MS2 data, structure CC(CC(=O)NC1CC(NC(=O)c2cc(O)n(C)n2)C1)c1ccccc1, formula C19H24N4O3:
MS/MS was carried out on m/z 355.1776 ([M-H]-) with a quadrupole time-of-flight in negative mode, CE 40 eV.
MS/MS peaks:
- intense, >30%: 97.0411 [C4H5N2O-] / 162.0920 [C10H12NO-] / 140.0464 [C5H6N3O2-]
- moderate, 5-30%: 355.1758 [C19H23N4O3-] / 166.0603 [C7H8N3O2-] / 192.0780 [C9H10N3O2-] / 82.0170 [C3H2N2O-] / 65.9989 [C3NO-]
CCS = 191.4
